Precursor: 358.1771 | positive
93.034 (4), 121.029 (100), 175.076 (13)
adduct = [M+H]+
formula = C19H23N3O4
fragments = 175.076 C11H11O2+; 121.029 C7H5O2+; 93.034 C6H5O+
groups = amide, methoxy, benzene ring, pyrrolidine
smiles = COC1CC(c2nnc(C)o2)N(C(=O)c2ccc(OCC3CC3)cc2)C1
instrument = Bruker timsTOF Pro 2
collision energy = 40 eV
ccs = 192.0
